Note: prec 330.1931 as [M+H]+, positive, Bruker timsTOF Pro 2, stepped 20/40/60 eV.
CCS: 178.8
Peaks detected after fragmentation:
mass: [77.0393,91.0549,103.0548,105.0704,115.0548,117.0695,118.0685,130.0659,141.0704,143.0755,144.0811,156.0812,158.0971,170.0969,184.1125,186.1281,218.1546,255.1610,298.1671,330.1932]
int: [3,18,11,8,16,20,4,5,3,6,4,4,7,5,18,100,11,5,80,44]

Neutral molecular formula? C17H23N5O2
Identify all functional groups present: amide; methoxy; tertiary amine; benzene ring; piperidine
SMILES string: n1c(C(N)=O)ncn1C1CCCN(CC(OC)c2ccccc2)C1
